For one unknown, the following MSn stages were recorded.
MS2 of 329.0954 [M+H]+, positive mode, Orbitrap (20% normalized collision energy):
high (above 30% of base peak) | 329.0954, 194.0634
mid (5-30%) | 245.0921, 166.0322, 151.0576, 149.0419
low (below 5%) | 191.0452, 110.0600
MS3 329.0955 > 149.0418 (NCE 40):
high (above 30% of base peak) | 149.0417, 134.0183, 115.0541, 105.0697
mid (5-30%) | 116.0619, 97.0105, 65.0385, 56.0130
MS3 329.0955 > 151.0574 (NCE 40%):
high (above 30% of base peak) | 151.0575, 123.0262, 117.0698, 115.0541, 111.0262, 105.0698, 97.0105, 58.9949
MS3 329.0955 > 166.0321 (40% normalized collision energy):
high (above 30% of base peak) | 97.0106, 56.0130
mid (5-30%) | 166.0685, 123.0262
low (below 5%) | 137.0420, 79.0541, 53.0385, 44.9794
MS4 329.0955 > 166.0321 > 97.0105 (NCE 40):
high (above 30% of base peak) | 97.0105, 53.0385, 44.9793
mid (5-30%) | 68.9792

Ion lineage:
C17H17N2O3S+ -(C8H8N2O3)-> C9H9S+
C17H17N2O3S+ -(C8H6N2O3)-> C9H11S+
C17H17N2O3S+ -(C9H9NO2)-> C8H8NOS+ -(C3H3NO)-> C5H5S+
1. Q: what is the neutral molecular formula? C17H16N2O3S
2. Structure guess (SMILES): O=C(c1cc(-c2ccco2)on1)N1CCC(c2cccs2)CC1
